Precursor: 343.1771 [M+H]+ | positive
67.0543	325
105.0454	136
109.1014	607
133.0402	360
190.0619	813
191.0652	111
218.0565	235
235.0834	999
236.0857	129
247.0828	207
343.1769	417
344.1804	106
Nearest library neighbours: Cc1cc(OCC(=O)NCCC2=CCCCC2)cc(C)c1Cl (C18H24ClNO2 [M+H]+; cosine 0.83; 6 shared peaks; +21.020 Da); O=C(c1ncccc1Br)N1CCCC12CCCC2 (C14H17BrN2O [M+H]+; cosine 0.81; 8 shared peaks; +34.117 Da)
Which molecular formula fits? C18H22N4O3
Suggested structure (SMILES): Cn1c(=O)c2ccc(C(=O)NCCC3=CCCCC3)nc2n(C)c1=O
Instrument: Bruker timsTOF Pro 2
Which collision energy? 20/40/60 eV combined
Collision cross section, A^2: 184.6
